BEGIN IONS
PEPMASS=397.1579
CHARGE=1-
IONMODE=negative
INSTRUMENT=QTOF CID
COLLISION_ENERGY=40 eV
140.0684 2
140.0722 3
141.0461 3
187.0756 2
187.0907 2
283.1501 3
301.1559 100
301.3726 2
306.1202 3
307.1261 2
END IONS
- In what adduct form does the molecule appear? [M+HCOO]-
- Formulas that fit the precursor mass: C18H22F2N2O3 (-0.4 ppm), C11H22F2N8OS (-2.4 ppm), C8H23F3N8O2S (-5.6 ppm); 56 CHNOPSFCl formulas within 10 ppm
- Deduce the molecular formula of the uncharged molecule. C18H22F2N2O3
- Write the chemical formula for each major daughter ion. 301.1559 C17H21N2O3-
- Enter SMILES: O=C(NC1CCN(c2ccccc2OC(F)F)C1)C1CC2CCC1O2
